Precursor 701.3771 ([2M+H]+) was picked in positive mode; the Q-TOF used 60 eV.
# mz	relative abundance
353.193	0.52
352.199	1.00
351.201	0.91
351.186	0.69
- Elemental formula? C19H22N6O
- How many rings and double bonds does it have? 12
